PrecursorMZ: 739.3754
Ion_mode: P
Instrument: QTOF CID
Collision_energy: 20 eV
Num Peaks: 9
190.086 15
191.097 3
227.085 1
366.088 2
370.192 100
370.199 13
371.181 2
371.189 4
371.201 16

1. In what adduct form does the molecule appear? [2M+H]+
2. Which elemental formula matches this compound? C21H24FN3O2
3. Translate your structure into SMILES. O=C(c1ccc(N2CCOCC2)cc1)N1CCN(c2ccccc2F)CC1
